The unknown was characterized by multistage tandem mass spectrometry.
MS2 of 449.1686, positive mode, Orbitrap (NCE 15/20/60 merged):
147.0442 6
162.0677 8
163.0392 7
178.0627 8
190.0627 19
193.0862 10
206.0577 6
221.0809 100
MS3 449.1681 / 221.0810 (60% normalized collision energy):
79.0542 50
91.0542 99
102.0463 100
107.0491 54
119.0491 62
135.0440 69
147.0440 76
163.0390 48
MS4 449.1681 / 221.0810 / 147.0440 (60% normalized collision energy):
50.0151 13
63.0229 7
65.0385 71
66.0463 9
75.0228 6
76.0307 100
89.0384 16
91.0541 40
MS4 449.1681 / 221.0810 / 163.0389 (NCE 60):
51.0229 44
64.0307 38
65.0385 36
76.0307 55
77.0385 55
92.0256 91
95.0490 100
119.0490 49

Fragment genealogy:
C23H24F3N2O4+, minus C11H11F3N2 gives C12H13O4+, minus C3H6O2 gives C9H7O2+
C23H24F3N2O4+, minus C11H11F3N2 gives C12H13O4+, minus C3H6O gives C9H7O3+
Adduct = [M+H]+
Formula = C23H23F3N2O4
Smiles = COc1cc(C=CC(=O)NCCn2c(C(F)(F)F)cc3ccccc32)cc(OC)c1OC
Name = TG6-10-1
